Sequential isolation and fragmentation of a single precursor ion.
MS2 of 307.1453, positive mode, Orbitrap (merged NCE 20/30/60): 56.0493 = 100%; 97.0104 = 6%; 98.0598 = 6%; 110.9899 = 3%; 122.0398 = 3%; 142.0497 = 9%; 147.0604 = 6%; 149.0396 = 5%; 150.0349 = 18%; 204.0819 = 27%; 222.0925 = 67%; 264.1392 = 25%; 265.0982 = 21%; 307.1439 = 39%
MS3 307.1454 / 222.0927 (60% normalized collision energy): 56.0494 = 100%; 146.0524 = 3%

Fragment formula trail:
C16H20FN2O3+, minus C4H7NO gives C12H13FNO2+
Question: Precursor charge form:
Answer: [M+H]+
Question: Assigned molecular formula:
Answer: C16H19FN2O3
Question: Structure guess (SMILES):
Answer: CC1=C(C(=O)OC(C)C)C(c2ccccc2F)NC(=O)N1C
